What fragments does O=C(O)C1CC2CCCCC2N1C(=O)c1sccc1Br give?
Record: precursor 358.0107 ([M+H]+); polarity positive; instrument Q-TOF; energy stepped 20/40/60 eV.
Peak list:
m/z 358.0117 (int. 9)[C14H17BrNO3S+] 312.0058 (int. 17)[C13H15BrNOS+] 205.9268 (int. 4)[C5H5BrNOS+] 188.9008 (int. 100)[C5H2BrOS+] 160.9057 (int. 5)[C4H2BrS+] 124.1126 (int. 10)[C8H14N+] 81.9879 (int. 7)[C4H2S+]
CCS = 165.7
